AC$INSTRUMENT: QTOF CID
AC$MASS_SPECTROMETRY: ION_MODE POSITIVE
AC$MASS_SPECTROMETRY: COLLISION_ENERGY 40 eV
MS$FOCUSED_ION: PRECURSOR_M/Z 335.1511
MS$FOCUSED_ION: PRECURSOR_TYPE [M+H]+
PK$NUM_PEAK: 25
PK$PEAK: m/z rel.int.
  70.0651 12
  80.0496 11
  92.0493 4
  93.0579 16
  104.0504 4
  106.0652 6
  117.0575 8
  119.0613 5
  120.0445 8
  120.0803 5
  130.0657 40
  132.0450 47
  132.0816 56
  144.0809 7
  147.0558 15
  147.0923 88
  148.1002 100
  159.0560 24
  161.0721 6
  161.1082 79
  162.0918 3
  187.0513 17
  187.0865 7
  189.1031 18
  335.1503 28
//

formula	C19H18N4O2
groups	amide, benzene ring, pyridine, pyrrolidine
smiles	O=C(Cn1ncc(=O)c2ccccc21)N1CCCC1c1ccncc1
